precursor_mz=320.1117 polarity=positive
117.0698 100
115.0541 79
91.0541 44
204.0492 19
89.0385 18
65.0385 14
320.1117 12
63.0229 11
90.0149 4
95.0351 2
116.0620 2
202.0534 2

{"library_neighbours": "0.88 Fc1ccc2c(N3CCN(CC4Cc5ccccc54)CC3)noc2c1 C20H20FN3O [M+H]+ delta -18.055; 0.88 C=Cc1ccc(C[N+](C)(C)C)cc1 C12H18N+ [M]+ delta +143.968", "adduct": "[M+H]+", "neutral_mass": "319.1045", "candidate_formulas": "C15H12F3N5 (-0.2 ppm), C8H20F2N5O2PS (+0.3 ppm), C9H20ClF2N5OS (-0.3 ppm), C16H17NO6 (-3.6 ppm); 25 CHNOPSFCl formulas within 5 ppm", "formula": "C15H12F3N5", "precursor_ion": "C15H13F3N5+", "groups": "benzene ring, pyrimidine, trifluoromethyl", "smiles": "FC(F)(F)c1cc(NCC2Cc3ccccc32)n2ncnc2n1", "name": "N-({bicyclo[4.2.0]octa-1,3,5-trien-7-yl}methyl)-5-(trifluoromethyl)-[1,2,4]triazolo[1,5-a]pyrimidin-7-amine", "instrument": "Orbitrap ID-X, MSn scans merged into one pseudo-MS2", "collision_energy": "NCE 20/30/40/60 merged"}
